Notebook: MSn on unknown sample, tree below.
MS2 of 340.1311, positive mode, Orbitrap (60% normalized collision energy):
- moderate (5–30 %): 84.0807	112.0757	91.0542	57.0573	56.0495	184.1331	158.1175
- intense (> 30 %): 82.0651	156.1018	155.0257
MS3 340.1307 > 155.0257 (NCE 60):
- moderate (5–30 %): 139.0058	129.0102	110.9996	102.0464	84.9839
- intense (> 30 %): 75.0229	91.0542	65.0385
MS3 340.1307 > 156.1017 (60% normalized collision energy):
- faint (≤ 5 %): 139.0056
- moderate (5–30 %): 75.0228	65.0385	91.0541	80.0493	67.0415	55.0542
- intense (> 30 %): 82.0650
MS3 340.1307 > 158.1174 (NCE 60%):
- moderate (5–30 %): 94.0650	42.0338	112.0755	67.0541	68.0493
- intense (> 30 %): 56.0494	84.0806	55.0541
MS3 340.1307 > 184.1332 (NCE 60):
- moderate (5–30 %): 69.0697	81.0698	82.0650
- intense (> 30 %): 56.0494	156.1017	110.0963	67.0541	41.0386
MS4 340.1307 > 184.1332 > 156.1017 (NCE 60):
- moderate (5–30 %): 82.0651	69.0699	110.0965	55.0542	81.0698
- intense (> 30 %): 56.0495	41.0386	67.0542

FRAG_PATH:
C17H23ClNO4+ -(C9H15NO3)-> C8H8ClO+
C17H23ClNO4+ -(C9H9ClO2)-> C8H14NO2+
C17H23ClNO4+ -(C9H7ClO2)-> C8H16NO2+
C17H23ClNO4+ -(C7H5ClO2)-> C10H18NO2+ -(C2H4)-> C8H14NO2+
Question: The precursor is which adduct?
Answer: [M+H]+
Question: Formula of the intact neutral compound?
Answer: C17H22ClNO4
Question: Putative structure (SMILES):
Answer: CCOC(=O)C1CCN(C(=O)C(C)Oc2cccc(Cl)c2)CC1
